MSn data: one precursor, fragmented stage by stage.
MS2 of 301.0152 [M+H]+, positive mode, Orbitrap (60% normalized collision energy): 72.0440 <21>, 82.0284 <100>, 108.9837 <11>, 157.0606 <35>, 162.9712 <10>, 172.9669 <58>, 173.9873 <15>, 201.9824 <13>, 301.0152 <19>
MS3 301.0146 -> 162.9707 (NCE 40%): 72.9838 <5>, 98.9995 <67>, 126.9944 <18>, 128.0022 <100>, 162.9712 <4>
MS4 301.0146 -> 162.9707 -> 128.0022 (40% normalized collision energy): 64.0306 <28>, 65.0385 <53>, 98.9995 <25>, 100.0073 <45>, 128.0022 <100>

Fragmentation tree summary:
C12H11Cl2N2O3+ -(C6H6N2O2)-> C6H5Cl2O+ -(Cl)-> C6H5ClO+
Q: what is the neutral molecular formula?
C12H10Cl2N2O3
Connectivity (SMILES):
O(c1ccc(Cl)c(Cl)c1)c1cc(=O)n(C)c(=O)n1C
